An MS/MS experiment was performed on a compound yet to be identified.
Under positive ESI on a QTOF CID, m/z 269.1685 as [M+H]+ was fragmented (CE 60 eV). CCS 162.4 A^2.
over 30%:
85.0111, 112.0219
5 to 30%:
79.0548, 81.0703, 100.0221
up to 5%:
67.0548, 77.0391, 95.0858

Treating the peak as [M+H]+ leaves a neutral of 269.1685 - 1.0073 = 268.1612 Da.
Within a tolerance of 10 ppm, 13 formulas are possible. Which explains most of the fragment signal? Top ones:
C14H24N2OS +1.1 ppm, 100%
C11H22F2N2O3 +5.1 ppm, 92%
C7H21FN8S +6.8 ppm, 45%
Given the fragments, C14H24N2OS is the most plausible formula (+1.1 ppm; RDBE 4).
Assign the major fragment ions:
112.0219 C5H6NS+, loss of C9H19NO
100.0221 C4H6NS+, loss of C10H19NO
81.0703 C6H9+, loss of C8H16N2OS
79.0548 C6H7+, loss of C8H18N2OS
Fragment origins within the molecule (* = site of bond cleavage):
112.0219 *Cc1scnc1C
100.0221 *c1scnc1C
81.0703 *C1CCCCC1*
79.0548 *C1CCCCC1*
Identified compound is 3-(2-{[(4-methyl-1,3-thiazol-5-yl)methyl]amino}cyclohexyl)propan-1-ol; C14H24N2OS; C1CCC(NCc2scnc2C)C(CCCO)C1
